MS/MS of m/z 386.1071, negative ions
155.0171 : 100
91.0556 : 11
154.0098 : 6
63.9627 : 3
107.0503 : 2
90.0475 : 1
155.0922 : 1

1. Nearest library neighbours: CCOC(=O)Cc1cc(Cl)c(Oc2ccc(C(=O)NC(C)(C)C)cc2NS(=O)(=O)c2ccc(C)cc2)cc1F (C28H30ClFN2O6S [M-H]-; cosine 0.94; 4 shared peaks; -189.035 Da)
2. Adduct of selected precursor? [M-H]-
3. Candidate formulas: C14H20F3NO8 (+0.7 ppm), C20H21NO5S (+0.9 ppm), C16H21NO10 (-5.6 ppm), C18H20F3NO3S (+7.2 ppm); 129 CHNOPSFCl formulas within 10 ppm
4. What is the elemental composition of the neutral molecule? C20H21NO5S
5. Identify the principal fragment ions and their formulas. 155.0171 C7H7O2S-, 154.0098 C7H6O2S-, 91.0556 C7H7-, 63.9627 O2S-
6. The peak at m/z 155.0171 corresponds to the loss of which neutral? C13H13NO3
7. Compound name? 1-{4-[(4-methylbenzenesulfonyl)methyl]benzoyl}pyrrolidine-2-carboxylic acid
8. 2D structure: Cc1ccc(S(=O)(=O)Cc2ccc(C(=O)N3CCCC3C(=O)O)cc2)cc1
9. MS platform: Bruker timsTOF Pro 2
10. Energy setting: 40 eV
11. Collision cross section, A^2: 184.0
